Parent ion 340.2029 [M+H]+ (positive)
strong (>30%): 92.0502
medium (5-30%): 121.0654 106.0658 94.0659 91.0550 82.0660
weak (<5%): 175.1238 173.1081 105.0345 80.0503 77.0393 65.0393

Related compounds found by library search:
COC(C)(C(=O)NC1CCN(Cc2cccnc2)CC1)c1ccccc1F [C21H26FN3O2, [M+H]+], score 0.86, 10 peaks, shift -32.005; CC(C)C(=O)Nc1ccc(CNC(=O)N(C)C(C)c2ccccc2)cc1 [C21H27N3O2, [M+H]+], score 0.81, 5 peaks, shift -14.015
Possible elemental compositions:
C20H25N3O2 (+2.8 ppm), C17H29N3O2S (-7.1 ppm), C10H29N9S2 (-9.2 ppm); 29 CHNOPSFCl formulas within 10 ppm
Formula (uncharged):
C20H25N3O2
Give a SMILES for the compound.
COC(C(=O)NC1CCN(Cc2cccnc2)CC1)c1ccccc1
Instrument:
Bruker timsTOF Pro 2
CE:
60 eV
Collision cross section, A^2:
180.8
